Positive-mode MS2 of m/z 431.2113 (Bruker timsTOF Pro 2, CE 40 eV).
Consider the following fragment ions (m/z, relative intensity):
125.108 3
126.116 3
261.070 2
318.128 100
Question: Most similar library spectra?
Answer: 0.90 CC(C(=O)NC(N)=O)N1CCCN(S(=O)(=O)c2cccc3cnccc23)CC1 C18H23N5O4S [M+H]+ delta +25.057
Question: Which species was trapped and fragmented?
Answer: [M+H]+
Question: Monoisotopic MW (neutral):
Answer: 430.2039
Question: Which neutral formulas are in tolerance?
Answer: C22H30N4O3S (+0.4 ppm), C13H30N6O10 (+3.9 ppm), C23H31N2O4P (+4.4 ppm), C19H40ClO4PS (-7.7 ppm), C22H30ClF3N2O (+9.6 ppm); 133 CHNOPSFCl formulas within 10 ppm
Question: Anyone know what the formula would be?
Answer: C22H30N4O3S
Question: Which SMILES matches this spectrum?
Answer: CC(C(=O)N1CCCCC1)N1CCCN(S(=O)(=O)c2cccc3cnccc23)CC1
